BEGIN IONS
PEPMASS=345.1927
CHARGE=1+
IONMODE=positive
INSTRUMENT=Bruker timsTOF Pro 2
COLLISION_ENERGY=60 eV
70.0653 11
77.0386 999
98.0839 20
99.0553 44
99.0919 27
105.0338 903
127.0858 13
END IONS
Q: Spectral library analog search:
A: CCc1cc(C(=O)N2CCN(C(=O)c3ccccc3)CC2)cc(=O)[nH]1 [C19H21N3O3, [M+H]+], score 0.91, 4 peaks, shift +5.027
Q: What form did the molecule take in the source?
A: [M+H]+
Q: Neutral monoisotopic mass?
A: 344.1848
Q: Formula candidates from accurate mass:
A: C18H24N4O3 (+1.7 ppm), C15H31ClF2N2S (-3.0 ppm), C13H25ClN8O (+4.2 ppm), C18H24F4N2 (-6.2 ppm), C18H29FO3S (+9.5 ppm); 43 CHNOPSFCl formulas within 10 ppm
Q: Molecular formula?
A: C18H24N4O3
Q: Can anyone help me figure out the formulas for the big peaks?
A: 105.0338 C7H5O+; 99.0553 C4H7N2O+; 77.0386 C6H5+
Q: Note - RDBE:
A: 9
Q: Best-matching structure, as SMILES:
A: O=C(C(=O)N1CCN(C(=O)c2ccccc2)CC1)N1CCCNCC1
Q: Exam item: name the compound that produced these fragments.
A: 1-(4-benzoylpiperazin-1-yl)-2-(1,4-diazepan-1-yl)ethane-1,2-dione
